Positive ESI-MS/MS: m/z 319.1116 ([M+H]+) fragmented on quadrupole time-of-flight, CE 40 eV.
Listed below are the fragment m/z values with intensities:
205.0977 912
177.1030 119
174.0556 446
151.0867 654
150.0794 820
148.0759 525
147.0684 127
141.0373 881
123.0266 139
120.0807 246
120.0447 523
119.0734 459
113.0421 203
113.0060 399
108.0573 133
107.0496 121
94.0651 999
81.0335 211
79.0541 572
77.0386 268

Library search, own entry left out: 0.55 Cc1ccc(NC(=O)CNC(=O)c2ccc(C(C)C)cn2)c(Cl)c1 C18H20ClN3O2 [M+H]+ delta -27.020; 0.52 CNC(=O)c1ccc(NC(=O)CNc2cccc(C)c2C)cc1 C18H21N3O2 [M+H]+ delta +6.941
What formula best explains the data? C16H18N2O3S
Determine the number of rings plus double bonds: 9
Structure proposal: CNC(=O)c1cccc(NC(=O)C(C)Sc2ccoc2C)c1
